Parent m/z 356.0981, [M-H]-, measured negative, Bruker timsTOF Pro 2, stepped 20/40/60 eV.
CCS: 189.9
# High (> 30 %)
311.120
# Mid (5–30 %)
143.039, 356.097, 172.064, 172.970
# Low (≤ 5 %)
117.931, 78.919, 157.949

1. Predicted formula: C15H24BrN3O2
2. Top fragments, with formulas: 157.949 C4H3BrN2-; 78.919 Br-
3. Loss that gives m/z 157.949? C11H20NO2
4. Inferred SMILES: CCc1n[nH]c(C(=O)NC(CCO)C2CCCCC2)c1Br
